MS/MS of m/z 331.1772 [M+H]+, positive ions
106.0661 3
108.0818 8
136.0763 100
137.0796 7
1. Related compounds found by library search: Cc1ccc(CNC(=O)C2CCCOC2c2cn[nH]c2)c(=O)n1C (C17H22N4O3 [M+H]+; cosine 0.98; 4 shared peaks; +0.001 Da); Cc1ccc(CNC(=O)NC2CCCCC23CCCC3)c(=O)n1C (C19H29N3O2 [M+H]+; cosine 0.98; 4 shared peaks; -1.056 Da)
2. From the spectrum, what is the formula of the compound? C17H22N4O3
3. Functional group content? amide, pyridine, pyrazole
4. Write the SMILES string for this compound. Cc1ccc(CNC(=O)c2n[nH]c3c2CC(C)OC3C)c(=O)n1C
5. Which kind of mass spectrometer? Bruker timsTOF Pro 2
6. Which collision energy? 40 eV
7. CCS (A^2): 183.4
